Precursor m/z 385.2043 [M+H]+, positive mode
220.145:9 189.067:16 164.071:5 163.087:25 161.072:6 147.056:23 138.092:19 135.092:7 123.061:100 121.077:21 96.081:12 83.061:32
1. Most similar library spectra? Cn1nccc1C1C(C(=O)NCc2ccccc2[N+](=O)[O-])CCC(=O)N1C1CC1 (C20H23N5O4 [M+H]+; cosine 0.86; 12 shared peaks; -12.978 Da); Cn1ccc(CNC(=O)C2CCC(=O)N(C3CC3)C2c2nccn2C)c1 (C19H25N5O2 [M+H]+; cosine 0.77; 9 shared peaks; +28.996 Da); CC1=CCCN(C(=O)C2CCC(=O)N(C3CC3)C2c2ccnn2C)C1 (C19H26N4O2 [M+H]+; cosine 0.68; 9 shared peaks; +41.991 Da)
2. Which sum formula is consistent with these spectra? C21H25FN4O2
3. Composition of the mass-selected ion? C21H26FN4O2+
4. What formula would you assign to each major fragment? 147.056 C8H7N2O+, 123.061 C8H8F+, 83.061 C4H7N2+
5. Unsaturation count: 11
6. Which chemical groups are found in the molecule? amide; lactam; benzene ring; pyrazole; aryl fluoride
7. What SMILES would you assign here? Cc1cc(CNC(=O)C2CCC(=O)N(C3CC3)C2c2ccnn2C)ccc1F
8. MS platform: Bruker timsTOF Pro 2
9. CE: 40 eV
10. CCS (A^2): 192.1
